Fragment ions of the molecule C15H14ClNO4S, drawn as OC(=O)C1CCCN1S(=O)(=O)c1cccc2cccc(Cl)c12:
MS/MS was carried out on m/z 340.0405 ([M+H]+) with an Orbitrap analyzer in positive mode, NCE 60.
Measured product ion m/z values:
# m/z (Th);rel. int.
189.0215;100
179.0259;47
161.0153;21
70.0650;16
126.0463;15
143.0491;6
144.0569;3
